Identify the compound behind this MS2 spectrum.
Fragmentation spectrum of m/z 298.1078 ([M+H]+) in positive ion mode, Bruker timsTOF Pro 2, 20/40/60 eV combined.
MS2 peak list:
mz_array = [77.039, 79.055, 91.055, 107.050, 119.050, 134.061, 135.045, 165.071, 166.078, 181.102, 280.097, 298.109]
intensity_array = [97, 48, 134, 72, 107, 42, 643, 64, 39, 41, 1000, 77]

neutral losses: H2O (water) to 280.097
formula: C17H15NO4
smiles: O=C(O)c1cccc(CNC(=O)C2COc3ccccc32)c1
